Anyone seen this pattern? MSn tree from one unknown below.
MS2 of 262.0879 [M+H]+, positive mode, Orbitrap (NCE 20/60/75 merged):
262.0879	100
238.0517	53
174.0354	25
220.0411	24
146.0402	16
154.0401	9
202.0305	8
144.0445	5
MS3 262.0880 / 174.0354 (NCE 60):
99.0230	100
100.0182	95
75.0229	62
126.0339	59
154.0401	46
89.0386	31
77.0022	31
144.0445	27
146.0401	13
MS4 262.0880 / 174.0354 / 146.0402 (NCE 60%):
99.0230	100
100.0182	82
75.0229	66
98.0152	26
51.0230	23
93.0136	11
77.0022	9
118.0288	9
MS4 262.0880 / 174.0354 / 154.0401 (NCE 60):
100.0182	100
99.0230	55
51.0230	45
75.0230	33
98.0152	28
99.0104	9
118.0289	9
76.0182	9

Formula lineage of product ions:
C14H13FNO3+, minus C4H8O2 gives C10H5FNO+, minus CO gives C9H5FN+
What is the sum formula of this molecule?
C14H12FNO3
Suggested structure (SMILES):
CC1CCc2cc(F)cc3c(=O)c(C(=O)O)cn1c23
Chemical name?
flumequine
